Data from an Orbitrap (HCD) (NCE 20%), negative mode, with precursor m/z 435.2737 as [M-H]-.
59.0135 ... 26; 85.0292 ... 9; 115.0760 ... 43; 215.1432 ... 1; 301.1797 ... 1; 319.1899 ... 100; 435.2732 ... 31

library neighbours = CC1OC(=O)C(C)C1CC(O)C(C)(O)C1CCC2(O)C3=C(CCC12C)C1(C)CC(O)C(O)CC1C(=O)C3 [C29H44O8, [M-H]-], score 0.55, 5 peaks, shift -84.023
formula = C25H40O6
fragments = 319.1899 C19H27O4-; 115.0760 C6H11O2-; 59.0135 C2H3O2-
diagnostic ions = 59.0135 = acetate or sugar cross-ring ion
class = Organic acids and derivatives > Hydroxy acids and derivatives > Medium-chain hydroxy acids and derivatives
groups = carboxylic acid, ester, alcohol
smiles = CCC(C)(C)C(=O)OC1CC(C)C=C2C=CC(C)C(CCC(O)CC(O)CC(=O)O)C21
name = Simvastatin acid
